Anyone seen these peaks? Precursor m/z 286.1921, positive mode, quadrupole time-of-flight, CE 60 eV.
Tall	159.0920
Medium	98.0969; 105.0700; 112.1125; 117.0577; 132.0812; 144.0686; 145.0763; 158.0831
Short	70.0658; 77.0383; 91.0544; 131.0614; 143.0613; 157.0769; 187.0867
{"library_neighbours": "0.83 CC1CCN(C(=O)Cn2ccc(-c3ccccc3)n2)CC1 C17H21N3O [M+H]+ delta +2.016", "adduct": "[M+H]+", "formula": "C17H23N3O", "smiles": "Cc1cc2c(cc1C)ncn2CC(=O)N1CCC(C)CC1"}
